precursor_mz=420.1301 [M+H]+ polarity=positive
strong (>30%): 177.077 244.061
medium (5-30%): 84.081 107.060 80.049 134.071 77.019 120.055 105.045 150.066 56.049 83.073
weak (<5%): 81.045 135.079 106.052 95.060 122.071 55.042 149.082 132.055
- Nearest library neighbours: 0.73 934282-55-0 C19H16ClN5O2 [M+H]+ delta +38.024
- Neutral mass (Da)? 419.1239
- Formula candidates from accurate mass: C17H13F4N9 (-0.4 ppm), C16H20F3N5O3S (-2.6 ppm), C14H23F2NO11 (-2.6 ppm), C16H26ClF3NO4P (-2.8 ppm); 94 CHNOPSFCl formulas within 5 ppm
- State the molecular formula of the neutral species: C16H20F3N5O3S
- Which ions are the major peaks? 244.061 C8H13F3NO2S+; 177.077 C8H9N4O+; 107.060 C6H7N2+; 105.045 C6H5N2+; 84.081 C5H10N+; 80.049 C5H6N+; 77.019 C3H3F2+; 56.049 C3H6N+
- Characteristic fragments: 84.081 = tetrahydropyridinium (piperidine type)
- Substructures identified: sulfonamide, piperidine, pyrazole, pyrimidine, trifluoromethyl
- Elucidated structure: Cn1cc(-c2cnc(OC3CCN(S(=O)(=O)CCC(F)(F)F)CC3)nc2)cn1
- Which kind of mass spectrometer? Orbitrap ID-X, MSn scans merged into one pseudo-MS2
- CE: merged NCE 15/20/30/40/60
